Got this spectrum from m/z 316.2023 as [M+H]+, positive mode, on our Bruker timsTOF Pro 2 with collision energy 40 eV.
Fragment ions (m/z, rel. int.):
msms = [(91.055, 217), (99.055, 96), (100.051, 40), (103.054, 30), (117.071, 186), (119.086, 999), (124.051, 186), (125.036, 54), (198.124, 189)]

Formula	C18H25N3O2
Smiles	Cc1nnc(CC(=O)N(CC(C)C)C(C)c2ccccc2C)o1
